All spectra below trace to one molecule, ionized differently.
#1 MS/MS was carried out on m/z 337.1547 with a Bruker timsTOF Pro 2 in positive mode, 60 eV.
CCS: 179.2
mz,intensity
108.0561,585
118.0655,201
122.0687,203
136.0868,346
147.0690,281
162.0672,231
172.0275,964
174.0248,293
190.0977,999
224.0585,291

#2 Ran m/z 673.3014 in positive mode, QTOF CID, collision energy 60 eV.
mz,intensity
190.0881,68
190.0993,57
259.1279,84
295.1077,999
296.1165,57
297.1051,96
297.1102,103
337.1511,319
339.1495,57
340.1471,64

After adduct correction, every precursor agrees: 336.1474 from 337.1547 as [M+H]+; 336.1471 from 673.3014 as [2M+H]+.
formula: C15H21ClN6O
fragments: from the [2M+H]+ precursor, 295.1077 C12H16ClN6O+; 259.1279 C12H15N6O+
smiles: CC(C)n1cnnc1C1CCN(c2cnn(C)c(=O)c2Cl)CC1
name: 4-chloro-2-methyl-5-{4-[4-(propan-2-yl)-4H-1,2,4-triazol-3-yl]piperidin-1-yl}-2,3-dihydropyridazin-3-one
